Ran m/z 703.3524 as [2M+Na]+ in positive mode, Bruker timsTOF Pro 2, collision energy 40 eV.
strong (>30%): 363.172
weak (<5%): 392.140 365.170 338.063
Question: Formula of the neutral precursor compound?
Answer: C17H28N2O3S
